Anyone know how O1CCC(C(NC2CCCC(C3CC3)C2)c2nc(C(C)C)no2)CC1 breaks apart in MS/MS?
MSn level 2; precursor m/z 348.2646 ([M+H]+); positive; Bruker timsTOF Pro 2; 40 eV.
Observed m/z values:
# m/z (Th),I,ion
67.054,11,C5H7+
79.054,8,C6H7+
81.070,45,C6H9+
95.086,7,C7H11+
96.081,2,C6H10N+
97.065,60,C6H9O+
114.092,45,C6H12NO+
123.117,5,C9H15+
154.123,18,C9H16NO+
236.202,100,C15H26NO+
CCS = 186.2
